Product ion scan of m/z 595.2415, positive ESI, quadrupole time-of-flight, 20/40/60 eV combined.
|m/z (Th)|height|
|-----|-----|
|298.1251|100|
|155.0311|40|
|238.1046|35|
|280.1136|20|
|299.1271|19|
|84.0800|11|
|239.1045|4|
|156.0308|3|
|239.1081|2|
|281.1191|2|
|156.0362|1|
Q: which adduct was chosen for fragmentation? [2M+H]+. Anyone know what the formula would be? C15H17F2NO3. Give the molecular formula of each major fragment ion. 298.1251 C15H18F2NO3+, 84.0800 C5H10N+. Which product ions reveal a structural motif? 84.0800 = tetrahydropyridinium (piperidine type). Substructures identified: carboxylic acid, amide, benzene ring, piperidine. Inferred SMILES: C(=O)(c1ccc(C(F)F)cc1)N1CCCCC1CC(=O)O.
